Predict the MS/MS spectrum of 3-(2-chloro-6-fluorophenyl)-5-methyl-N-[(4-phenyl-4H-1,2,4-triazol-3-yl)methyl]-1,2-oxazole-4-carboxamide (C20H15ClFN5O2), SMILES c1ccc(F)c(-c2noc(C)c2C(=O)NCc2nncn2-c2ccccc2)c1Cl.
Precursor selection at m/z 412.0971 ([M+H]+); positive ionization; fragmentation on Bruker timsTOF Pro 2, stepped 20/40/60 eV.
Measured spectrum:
tall [30-100%]: 195.997 [C9H4ClFNO+] 412.097 [C20H16ClFN5O2+] | medium [5-30%]: 131.061 140.991 146.072 158.072 168.002 [C8H4ClFN+] 175.099 238.007 [C11H6ClFNO2+]
